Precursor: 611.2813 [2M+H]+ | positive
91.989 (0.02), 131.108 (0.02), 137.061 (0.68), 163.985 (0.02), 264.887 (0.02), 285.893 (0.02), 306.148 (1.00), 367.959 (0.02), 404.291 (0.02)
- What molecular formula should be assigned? C15H19N3O4
- What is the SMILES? CCCc1occc1C(=O)N1CCCC(c2n[nH]c(=O)o2)C1
- Name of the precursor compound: 5-[1-(2-propylfuran-3-carbonyl)piperidin-3-yl]-2,3-dihydro-1,3,4-oxadiazol-2-one
- Instrument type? Bruker timsTOF Pro 2
- Collision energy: 40 eV
- CCS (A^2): 223.3
